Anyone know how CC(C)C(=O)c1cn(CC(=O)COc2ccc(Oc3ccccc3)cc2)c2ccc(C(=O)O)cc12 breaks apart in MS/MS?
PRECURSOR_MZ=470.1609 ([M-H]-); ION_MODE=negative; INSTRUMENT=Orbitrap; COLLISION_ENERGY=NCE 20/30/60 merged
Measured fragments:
ProductMz	I	Annotation
108.0217	469	C6H4O2-
157.0663	21	C11H9O-
185.0607	314	C12H9O2-
186.0924	502	C12H12NO-
230.0817	999	C13H12NO3-
240.1028	29	C15H14NO2-
242.0817	24	C14H12NO3-
256.0974	28	C15H14NO3-
271.0841	24	C15H13NO4-
284.0919	64	C16H14NO4-
412.1538	53	C26H22NO4-
470.1595	606	C28H24NO6-
